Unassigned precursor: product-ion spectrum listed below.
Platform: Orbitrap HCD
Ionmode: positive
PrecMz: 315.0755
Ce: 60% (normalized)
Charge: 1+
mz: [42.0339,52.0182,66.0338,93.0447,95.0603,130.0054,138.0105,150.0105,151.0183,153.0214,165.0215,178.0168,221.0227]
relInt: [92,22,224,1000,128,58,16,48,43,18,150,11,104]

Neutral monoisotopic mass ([M+H]+): 315.0755 - 1.0073 = 314.0682 Da
The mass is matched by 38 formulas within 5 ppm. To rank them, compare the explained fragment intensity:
C14H11ClN6O -0.2 ppm, 100%
C13H11N6O2P +0.4 ppm, 100%
C9H8F2N8O3 -1.7 ppm, 100%
C19H10N2O3 -2.9 ppm, 100%
Coverage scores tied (C14H11ClN6O, C19H10N2O3); formula set to C14H11ClN6O (-0.2 ppm, RDBE 12).
My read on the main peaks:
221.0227 C9H6ClN4O+, loss of C5H6N2
95.0603 C5H7N2+, loss of C9H5ClN4O
93.0447 C5H5N2+, loss of C9H7ClN4O
Parts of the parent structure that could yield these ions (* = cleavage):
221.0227 *C(=O)Nc1ccn(-c2ncccc2Cl)n1
95.0603 *c1ccnc(C)n1
93.0447 *c1ccnc(C)n1
Structure: Cc1nccc(C(=O)Nc2ccn(-c3ncccc3Cl)n2)n1 (C14H11ClN6O).
